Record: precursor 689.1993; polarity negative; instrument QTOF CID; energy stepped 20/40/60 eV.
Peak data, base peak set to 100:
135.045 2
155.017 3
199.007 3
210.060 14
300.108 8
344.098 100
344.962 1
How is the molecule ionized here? [2M-H]-
Formula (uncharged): C18H19NO4S
Propose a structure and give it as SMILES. CC1CN(S(=O)(=O)Cc2cccc(C(=O)O)c2)Cc2ccccc21
